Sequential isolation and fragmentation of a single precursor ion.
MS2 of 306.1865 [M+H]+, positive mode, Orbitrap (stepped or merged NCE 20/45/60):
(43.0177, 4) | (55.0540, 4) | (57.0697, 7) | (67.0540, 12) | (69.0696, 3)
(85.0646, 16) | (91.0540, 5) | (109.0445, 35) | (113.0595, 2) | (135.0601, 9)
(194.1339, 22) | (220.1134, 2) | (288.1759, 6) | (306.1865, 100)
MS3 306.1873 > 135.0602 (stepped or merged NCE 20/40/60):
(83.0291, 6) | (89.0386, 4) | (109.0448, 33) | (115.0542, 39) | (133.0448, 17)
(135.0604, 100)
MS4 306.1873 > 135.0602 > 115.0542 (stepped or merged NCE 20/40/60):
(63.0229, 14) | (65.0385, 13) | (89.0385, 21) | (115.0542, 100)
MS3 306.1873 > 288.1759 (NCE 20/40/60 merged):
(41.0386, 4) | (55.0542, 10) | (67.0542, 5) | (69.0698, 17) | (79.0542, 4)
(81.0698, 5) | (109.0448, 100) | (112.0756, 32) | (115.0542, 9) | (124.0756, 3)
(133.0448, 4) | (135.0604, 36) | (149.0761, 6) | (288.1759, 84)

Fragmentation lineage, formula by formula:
C18H25FNO2+ -(C9H17NO2)-> C9H8F+ -(FH)-> C9H7+
C18H25FNO2+ -(H2O)-> C18H23FNO+
So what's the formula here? C18H24FNO2. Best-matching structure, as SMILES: O=C(C1CCOCC1)N1CCCCC(c2ccc(F)cc2)C1.
